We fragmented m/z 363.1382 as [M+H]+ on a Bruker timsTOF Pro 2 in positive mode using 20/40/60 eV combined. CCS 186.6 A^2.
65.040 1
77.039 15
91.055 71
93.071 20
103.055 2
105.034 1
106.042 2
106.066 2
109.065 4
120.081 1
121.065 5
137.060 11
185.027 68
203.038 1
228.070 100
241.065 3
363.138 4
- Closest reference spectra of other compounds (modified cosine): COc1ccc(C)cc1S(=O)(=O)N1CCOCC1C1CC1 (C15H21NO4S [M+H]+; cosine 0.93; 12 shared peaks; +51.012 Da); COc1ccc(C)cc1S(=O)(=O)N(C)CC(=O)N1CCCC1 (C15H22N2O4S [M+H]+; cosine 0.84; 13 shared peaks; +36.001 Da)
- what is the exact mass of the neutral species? 362.1300
- Formula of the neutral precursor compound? C18H22N2O4S
- Fragment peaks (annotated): 228.070 C10H14NO3S+, 185.027 C8H9O3S+, 93.071 C7H9+, 91.055 C7H7+, 77.039 C6H5+
- The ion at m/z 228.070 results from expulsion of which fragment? C8H9NO
- Which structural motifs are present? amide, methoxy, sulfonamide, benzene ring
- Write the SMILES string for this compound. COc1ccc(C)cc1S(=O)(=O)N(C)CC(=O)Nc1ccc(C)cc1
